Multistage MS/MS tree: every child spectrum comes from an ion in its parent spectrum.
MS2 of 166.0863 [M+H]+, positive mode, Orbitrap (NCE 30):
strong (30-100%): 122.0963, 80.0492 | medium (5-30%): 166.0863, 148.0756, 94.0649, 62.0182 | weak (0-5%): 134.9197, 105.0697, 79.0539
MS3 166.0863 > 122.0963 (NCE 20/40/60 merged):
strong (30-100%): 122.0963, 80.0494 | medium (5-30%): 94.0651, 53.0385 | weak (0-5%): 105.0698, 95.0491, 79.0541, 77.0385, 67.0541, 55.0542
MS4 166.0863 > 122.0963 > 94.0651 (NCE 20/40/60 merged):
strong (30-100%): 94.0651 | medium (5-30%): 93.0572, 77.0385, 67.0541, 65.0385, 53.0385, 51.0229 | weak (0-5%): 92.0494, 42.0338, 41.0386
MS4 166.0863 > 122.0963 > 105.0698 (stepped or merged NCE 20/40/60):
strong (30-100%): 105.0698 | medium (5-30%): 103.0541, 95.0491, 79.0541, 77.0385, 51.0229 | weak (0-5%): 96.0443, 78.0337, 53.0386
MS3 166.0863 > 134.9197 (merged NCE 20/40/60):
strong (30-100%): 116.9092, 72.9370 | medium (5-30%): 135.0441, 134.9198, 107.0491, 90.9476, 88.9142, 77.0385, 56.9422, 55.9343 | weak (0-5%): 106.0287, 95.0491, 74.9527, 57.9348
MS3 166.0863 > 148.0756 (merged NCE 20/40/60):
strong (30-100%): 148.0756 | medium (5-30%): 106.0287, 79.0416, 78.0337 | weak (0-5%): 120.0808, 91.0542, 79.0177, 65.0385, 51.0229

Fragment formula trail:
C9H12NO2+ -(CO2)-> C8H12N+ -(C2H4)-> C6H8N+
C9H12NO2+ -(CO2)-> C8H12N+ -(H3N)-> C8H9+
C9H12NO2+ -(H2O)-> C9H10NO+
Neutral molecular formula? C9H11NO2
What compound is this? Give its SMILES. O=C(O)c1cc2n(c1)CCCC2
